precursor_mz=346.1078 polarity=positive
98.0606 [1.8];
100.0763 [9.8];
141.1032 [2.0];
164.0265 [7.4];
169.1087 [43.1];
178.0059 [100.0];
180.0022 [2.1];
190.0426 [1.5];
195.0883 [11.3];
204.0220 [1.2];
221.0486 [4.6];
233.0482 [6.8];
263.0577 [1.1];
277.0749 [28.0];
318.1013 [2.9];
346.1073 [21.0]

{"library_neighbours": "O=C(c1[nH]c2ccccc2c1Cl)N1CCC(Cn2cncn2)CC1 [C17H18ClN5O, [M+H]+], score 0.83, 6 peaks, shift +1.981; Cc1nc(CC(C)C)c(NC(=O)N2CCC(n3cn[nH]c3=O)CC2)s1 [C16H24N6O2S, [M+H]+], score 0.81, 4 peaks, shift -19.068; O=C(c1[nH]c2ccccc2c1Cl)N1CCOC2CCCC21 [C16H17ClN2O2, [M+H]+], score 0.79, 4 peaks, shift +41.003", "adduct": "[M+H]+", "neutral_mass": "345.0993", "candidate_formulas": "C16H16ClN5O2 (+3.7 ppm), C11H13F6N5O (-5.5 ppm), C9H21ClFN7S2 (+9.5 ppm); 77 CHNOPSFCl formulas within 10 ppm", "formula": "C16H16ClN5O2", "fragments": "277.0749 C14H14ClN2O2+; 195.0883 C8H11N4O2+; 178.0059 C9H5ClNO+; 169.1087 C7H13N4O+; 100.0763 C5H10NO+", "smiles": "C1COC(Cn2ccnn2)CN1C(=O)c1cc2cc(Cl)ccc2[nH]1", "instrument": "Bruker timsTOF Pro 2", "collision_energy": "20 eV", "ccs": "184.2"}
